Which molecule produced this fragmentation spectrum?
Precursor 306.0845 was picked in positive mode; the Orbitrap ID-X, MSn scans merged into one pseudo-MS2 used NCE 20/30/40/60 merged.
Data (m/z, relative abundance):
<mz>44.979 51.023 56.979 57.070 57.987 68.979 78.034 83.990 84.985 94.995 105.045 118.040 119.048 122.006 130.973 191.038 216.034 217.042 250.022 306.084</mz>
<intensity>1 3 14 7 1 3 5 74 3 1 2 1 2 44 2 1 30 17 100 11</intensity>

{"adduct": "[M+H]+", "formula": "C13H15N5S2", "groups": "thioether, pyridine", "smiles": "CC(C)(C)SCc1nnc2sc(-c3cccnc3)nn12"}
